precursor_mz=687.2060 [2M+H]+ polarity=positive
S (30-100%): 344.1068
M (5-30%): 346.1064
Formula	C17H17N3O3S
Rdbe	11
Instrument	Bruker timsTOF Pro 2
Collision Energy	20 eV
Ccs	243.9
